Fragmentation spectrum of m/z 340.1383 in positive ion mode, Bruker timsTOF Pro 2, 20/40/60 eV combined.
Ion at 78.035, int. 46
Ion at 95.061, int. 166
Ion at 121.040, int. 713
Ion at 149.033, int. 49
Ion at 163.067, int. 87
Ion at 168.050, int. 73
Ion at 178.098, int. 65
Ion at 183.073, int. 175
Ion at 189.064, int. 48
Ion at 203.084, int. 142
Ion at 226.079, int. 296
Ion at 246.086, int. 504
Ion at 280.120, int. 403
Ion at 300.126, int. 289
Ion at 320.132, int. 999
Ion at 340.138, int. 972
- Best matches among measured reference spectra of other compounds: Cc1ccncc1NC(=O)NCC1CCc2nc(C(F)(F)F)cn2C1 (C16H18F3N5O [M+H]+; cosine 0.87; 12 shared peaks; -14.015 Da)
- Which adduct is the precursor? [M+H]+
- Which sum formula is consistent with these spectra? C15H16F3N5O
- Give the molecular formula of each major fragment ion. 320.132 C15H16F2N5O+, 300.126 C15H15FN5O+, 280.120 C15H14N5O+, 246.086 C10H11F3N3O+, 226.079 C10H10F2N3O+, 183.073 C9H9F2N2+, 121.040 C6H5N2O+, 95.061 C5H7N2+
- SMILES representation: O=C(NCC1CCc2nc(C(F)(F)F)cn2C1)Nc1cccnc1
